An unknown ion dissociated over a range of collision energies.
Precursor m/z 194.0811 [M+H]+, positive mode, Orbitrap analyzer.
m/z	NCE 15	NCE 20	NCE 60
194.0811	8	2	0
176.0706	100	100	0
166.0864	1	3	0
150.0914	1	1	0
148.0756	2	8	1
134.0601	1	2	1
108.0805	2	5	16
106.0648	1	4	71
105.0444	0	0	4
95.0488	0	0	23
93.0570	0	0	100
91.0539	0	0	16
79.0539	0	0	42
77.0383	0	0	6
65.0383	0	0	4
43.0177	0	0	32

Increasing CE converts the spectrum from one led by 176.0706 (C10H10NO2+) to one led by 93.0570 (C6H7N+).
Assign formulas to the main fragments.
176.0706 C10H10NO2+, 108.0805 C7H10N+, 106.0648 C7H8N+, 95.0488 C6H7O+, 93.0570 C6H7N+, 91.0539 C7H7+, 79.0539 C6H7+, 43.0177 C2H3O+
Give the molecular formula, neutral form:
C10H11NO3
Resolved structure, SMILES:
CC(=O)Nc1ccc(C)c(C(=O)O)c1
Name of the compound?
5-acetamido-2-methylbenzoic acid
